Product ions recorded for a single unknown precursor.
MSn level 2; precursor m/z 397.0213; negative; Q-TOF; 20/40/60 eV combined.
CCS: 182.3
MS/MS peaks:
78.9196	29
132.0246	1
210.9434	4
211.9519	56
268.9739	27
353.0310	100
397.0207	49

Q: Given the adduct [M-H]-, what is the neutral mass? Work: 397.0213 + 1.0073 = 398.0286 Da.
Elemental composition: C16H16BrFN2O4, +2.1 ppm, RDBE 9.
Sub-formulas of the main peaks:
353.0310 C15H15BrFN2O2-, loss of carbon dioxide (CO2)
268.9739 C10H7BrFN2O-, loss of C6H8O3
211.9519 C8H4BrFN-, loss of C8H11NO4
78.9196 Br-, loss of C16H15FN2O4; bromide
Substructure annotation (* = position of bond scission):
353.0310 *CN(C(=O)c1cc2c(F)cc(Br)cc2[nH]1)C1CCOCC1
268.9739 *CN(*)C(=O)c1cc2c(F)cc(Br)cc2[nH]1
211.9519 *c1cc2c(F)cc(Br)cc2[nH]1
Identified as 2-[1-(6-bromo-4-fluoro-1H-indol-2-yl)-N-(oxan-4-yl)formamido]acetic acid (C16H16BrFN2O4); SMILES: O=C(O)CN(C(=O)c1cc2c(F)cc(Br)cc2[nH]1)C1CCOCC1
